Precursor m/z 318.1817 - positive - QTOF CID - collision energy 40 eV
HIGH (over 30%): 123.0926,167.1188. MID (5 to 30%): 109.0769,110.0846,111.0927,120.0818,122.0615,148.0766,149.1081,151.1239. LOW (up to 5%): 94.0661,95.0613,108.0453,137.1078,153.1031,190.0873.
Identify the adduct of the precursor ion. [M+H]+. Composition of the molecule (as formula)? C17H23N3O3. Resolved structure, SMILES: CC(=O)Nc1ccc(OCC(O)Cn2nc(C)c(C)c2C)cc1. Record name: N-{4-[2-hydroxy-3-(3,4,5-trimethyl-1H-pyrazol-1-yl)propoxy]phenyl}acetamide.
